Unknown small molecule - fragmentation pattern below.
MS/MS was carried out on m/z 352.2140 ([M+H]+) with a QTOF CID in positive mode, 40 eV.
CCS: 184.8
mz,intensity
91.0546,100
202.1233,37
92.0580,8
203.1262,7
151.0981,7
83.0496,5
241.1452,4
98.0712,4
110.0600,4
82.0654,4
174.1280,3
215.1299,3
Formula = C20H25N5O
Smiles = Cc1cc(NC(=O)C2CN(Cc3ccccc3)CC2C)nn1CCC#N
